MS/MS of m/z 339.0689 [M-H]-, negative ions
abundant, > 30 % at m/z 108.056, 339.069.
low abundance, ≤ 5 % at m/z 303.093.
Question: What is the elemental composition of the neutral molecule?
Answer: C14H17ClN4O2S
Question: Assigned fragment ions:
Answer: 108.056 C5H6N3-
Question: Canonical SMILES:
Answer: Cc1cccc(Cl)c1S(=O)(=O)NCCn1cnnc1C1CC1
Question: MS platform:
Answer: Bruker timsTOF Pro 2
Question: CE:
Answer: stepped 20/40/60 eV
Question: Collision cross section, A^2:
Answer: 185.5
